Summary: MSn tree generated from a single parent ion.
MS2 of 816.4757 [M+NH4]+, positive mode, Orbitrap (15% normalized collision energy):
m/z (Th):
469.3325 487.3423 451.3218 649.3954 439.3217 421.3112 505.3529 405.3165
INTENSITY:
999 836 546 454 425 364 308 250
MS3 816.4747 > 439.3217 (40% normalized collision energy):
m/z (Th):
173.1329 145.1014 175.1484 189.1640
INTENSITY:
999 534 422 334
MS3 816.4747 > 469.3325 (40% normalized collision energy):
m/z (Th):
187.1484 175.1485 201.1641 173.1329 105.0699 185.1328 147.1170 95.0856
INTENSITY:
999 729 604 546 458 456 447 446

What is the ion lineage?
C41H70NO15+ -(C12H27NO12)-> C29H43O3+
C41H70NO15+ -(C11H25NO11)-> C30H45O4+
- Neutral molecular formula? C41H66O15
- What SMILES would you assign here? CC1(CO)CCC2(C(=O)OC3OC(CO)C(O)C(O)C3O)CCC3(C)C(=CCC4C5(C)CC(O)C(OC6OCC(O)C(O)C6O)C(C)(CO)C5CCC43C)C2C1
